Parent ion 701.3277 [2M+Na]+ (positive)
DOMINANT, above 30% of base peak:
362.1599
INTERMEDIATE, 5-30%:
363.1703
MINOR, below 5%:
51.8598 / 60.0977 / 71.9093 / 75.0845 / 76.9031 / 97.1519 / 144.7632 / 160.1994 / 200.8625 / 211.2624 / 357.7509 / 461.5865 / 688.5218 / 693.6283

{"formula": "C18H21N5O2", "fragments": "362.1599 C18H21N5NaO2+", "instrument": "Bruker timsTOF Pro 2", "collision_energy": "60 eV", "ccs": "234.8"}
